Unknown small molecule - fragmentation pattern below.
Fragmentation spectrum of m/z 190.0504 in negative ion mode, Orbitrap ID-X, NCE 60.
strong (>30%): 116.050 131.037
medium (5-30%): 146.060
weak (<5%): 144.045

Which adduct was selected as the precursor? [M-H]-. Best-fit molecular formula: C10H9NO3. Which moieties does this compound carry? carboxylic acid; lactam; benzene ring. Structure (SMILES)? C1C(=O)N(CC(=O)O)c2ccccc21.
